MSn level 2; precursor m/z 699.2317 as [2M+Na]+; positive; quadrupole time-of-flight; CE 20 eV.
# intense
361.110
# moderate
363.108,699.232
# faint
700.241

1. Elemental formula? C18H18N4OS
